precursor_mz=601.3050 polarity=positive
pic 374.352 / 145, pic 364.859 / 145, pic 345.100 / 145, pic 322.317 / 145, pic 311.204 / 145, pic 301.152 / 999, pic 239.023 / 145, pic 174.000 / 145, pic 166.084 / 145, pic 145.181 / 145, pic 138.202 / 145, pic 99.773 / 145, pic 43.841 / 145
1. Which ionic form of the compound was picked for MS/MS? [2M+H]+
2. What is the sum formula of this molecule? C17H20N2O3
3. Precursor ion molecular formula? C34H41N4O6+
4. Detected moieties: amide, alcohol, benzene ring, pyridine
5. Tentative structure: Cn1c(C(=O)NCC2(O)CCCC2)cc(=O)c2ccccc21
6. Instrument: Bruker timsTOF Pro 2
7. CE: 20 eV
